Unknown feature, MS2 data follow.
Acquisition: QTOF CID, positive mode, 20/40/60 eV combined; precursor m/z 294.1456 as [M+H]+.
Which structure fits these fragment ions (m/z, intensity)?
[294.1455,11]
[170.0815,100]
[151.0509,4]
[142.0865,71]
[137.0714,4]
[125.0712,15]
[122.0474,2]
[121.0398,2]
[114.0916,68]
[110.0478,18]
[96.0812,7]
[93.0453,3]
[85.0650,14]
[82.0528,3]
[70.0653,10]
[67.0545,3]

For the [M+H]+ case the neutral comes to 294.1456 - 1.0073 = 293.1383 Da.
10 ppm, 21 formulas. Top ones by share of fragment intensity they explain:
C11H20FN3O5 -1.3 ppm, 95%
C14H19N3O4 +2.6 ppm, 100%
C8H20N7O3P +6.1 ppm, 99%
Going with C14H19N3O4 here - most fragments fit it, +2.6 ppm off, RDBE 7.
Here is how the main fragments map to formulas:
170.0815 C8H12NO3+, loss of C6H8N2O
151.0509 C7H7N2O2+, loss of C7H13NO2
142.0865 C7H12NO2+, loss of C7H8N2O2
125.0712 C6H9N2O+, loss of C8H11NO3
114.0916 C6H12NO+, loss of C8H8N2O3
110.0478 C5H6N2O+, loss of C9H14NO3
96.0812 C6H10N+, loss of C8H10N2O4
85.0650 C5H9O+, loss of C9H11N3O3
70.0653 C4H8N+, loss of C10H12N2O4
In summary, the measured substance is N(C(=O)CN1CCCCC(O)C1=O)c1ccc(OC)nc1, of composition C14H19N3O4.
